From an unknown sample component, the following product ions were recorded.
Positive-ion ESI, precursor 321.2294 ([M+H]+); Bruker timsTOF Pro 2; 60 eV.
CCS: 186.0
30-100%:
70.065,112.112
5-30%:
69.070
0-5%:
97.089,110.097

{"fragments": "112.112 C7H14N+, 70.065 C4H8N+, 69.070 C5H9+", "formula": "C17H28N4O2", "rdbe": "6", "groups": "amide; alcohol; tertiary amine; piperidine; pyrrolidine; pyrazole", "smiles": "CC1CCN(CC(=O)N2CC(CO)C(c3cnn(C)c3)C2)CC1"}
